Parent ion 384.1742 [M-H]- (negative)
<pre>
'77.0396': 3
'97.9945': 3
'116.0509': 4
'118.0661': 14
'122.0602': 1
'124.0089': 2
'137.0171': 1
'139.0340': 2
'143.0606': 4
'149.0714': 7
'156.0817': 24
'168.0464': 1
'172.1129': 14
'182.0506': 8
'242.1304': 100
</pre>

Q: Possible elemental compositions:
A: C21H27N3O2S (-2.4 ppm), C9H24F5N9S (+5.0 ppm), C14H29F2N5OS2 (+8.6 ppm); 72 CHNOPSFCl formulas within 10 ppm
Q: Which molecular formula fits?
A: C21H27N3O2S
Q: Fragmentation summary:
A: 182.0506 C8H10N2OS-, 172.1129 C12H14N-, 156.0817 C11H10N-, 149.0714 C8H9N2O-, 143.0606 C9H7N2-, 118.0661 C8H8N-, 116.0509 C8H6N-
Q: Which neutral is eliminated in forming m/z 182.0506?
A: C13H16NO
Q: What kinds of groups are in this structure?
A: urea, benzene ring, pyrrolidine, thiazole
Q: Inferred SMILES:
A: c1ccc(C2CC(C)(C)CN2C(=O)Nc2ncc(C3CCOCC3)s2)cc1
Q: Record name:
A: 4,4-dimethyl-N-[5-(oxan-4-yl)-1,3-thiazol-2-yl]-2-phenylpyrrolidine-1-carboxamide
Q: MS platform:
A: Bruker timsTOF Pro 2
Q: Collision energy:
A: 60 eV
Q: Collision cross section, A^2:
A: 207.8
